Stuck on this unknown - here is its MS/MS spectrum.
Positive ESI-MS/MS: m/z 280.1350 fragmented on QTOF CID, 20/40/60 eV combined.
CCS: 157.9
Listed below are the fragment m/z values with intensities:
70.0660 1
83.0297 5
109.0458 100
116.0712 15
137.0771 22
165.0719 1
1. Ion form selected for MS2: [M+H]+
2. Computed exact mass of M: 279.1271
3. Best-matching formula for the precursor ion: C15H19FNO3+
4. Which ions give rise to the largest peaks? 137.0771 C9H10F+, 116.0712 C5H10NO2+, 109.0458 C7H6F+
5. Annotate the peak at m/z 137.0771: C9H10F+
6. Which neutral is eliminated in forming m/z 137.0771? C6H9NO3
7. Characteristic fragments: 109.0458 = fluorobenzyl
8. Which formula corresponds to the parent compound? C15H18FNO3
9. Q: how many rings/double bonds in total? 7
10. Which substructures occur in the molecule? carboxylic acid; amide; benzene ring; aryl fluoride
11. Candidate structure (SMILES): CC(Cc1ccccc1F)C(=O)N(CC(=O)O)C1CC1
